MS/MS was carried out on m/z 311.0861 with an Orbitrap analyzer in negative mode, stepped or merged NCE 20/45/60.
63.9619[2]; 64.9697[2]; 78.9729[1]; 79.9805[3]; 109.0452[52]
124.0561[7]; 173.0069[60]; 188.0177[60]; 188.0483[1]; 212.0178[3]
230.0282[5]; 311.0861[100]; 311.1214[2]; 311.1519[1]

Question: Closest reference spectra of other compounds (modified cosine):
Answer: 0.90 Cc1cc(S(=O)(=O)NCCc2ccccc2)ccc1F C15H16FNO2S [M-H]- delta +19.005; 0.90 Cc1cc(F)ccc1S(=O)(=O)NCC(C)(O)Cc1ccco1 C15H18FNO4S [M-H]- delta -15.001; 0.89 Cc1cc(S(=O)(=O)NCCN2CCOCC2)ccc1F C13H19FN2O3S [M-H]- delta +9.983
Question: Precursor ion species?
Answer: [M-H]-
Question: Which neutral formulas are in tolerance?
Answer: C12H19F2O5P (-1.4 ppm), C13H19ClF2O4 (-2.0 ppm), C6H16ClF3N6O3 (+3.0 ppm), C14H17FN2O3S (-3.3 ppm), C10H19ClFN4O2P (+5.0 ppm); 29 CHNOPSFCl formulas within 5 ppm
Question: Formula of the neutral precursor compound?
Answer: C14H17FN2O3S
Question: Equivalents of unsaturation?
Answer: 7
Question: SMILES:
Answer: Cc1cc(F)ccc1S(=O)(=O)NCC(O)c1cccn1C
